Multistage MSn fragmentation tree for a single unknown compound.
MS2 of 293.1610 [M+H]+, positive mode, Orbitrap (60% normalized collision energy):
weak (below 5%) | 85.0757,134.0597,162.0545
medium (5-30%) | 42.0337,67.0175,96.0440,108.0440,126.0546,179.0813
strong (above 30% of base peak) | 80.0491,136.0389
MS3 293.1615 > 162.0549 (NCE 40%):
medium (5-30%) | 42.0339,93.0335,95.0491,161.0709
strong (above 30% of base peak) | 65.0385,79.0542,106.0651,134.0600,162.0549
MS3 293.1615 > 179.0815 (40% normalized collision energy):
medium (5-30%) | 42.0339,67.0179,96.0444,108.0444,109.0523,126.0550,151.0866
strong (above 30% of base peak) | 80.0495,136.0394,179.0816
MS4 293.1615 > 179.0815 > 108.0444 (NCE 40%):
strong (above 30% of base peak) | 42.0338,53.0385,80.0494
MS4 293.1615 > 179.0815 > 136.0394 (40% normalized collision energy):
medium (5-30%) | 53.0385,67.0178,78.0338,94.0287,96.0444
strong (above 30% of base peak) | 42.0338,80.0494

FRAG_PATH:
C14H21N4O3+ -(C5H13N3O)-> C9H8NO2+
C14H21N4O3+ -(C5H10N2O)-> C9H11N2O2+ -(C3H5NO)-> C6H6NO+
C14H21N4O3+ -(C5H10N2O)-> C9H11N2O2+ -(C2H5N)-> C7H6NO2+
Formula: C14H20N4O3
Smiles: CCNC(=O)N1CCN(C(=O)c2ccn(C)c(=O)c2)CC1
